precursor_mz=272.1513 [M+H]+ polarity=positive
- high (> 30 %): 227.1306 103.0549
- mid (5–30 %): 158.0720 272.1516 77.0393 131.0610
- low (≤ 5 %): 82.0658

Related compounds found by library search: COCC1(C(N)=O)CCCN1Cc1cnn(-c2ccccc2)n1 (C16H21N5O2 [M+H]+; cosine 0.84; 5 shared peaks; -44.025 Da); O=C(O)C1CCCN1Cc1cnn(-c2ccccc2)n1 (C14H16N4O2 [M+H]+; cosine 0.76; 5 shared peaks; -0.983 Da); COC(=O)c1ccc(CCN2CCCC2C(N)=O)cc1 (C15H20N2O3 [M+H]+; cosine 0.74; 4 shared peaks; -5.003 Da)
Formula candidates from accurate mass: C14H17N5O (+2.6 ppm), C12H22N3O2P (-3.5 ppm), C14H25NS2 (+4.4 ppm), C8H19F2N5O3 (-5.8 ppm); 14 CHNOPSFCl formulas within 10 ppm
Which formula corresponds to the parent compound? C14H17N5O
Motif-indicating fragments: 77.0393 = phenyl
Structure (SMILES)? NC(=O)C1CCCN1Cc1ncn(-c2ccccc2)n1
MS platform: Bruker timsTOF Pro 2
Which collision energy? 20/40/60 eV combined
CCS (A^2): 164.5
